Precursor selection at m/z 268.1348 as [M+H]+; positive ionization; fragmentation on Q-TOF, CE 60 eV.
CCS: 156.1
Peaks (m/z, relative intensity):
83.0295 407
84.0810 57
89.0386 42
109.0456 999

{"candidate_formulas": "C14H18FNO3 (+1.7 ppm), C10H17N7S (+3.4 ppm), C9H19ClFN5O (+4.9 ppm); 16 CHNOPSFCl formulas within 10 ppm", "formula": "C14H18FNO3", "fragments": "109.0456 C7H6F+; 89.0386 C7H5+; 84.0810 C5H10N+", "smiles": "OCC(=O)N1CCCC(OCc2ccccc2F)C1"}
